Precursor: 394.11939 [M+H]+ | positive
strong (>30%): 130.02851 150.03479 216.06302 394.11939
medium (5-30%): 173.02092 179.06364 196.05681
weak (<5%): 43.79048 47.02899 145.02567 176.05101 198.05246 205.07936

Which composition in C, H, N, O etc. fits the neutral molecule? C19H18F3N3OS. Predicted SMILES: Cc1nn(CCNC(=O)c2ccccc2C(F)(F)F)c(C)c1-c1cccs1. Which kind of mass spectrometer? Orbitrap ID-X. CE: stepped or merged NCE 20/30/60.
